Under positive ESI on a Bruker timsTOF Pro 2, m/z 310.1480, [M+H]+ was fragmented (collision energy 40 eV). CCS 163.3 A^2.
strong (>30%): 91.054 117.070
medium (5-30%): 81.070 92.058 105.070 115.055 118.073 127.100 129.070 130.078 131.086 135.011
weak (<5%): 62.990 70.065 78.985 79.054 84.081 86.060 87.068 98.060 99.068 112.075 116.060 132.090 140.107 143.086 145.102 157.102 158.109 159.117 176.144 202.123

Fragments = 135.011 C4H7O3S+, 131.086 C10H11+, 127.100 C7H13NO+, 117.070 C9H9+, 91.054 C7H7+
Diagnostic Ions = 91.054 = benzyl/tropylium
Formula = C16H23NO3S
Rdbe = 6
Groups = amide; benzene ring; pyrrolidine
Smiles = CC(C(=O)N1CCCC1CCc1ccccc1)S(C)(=O)=O
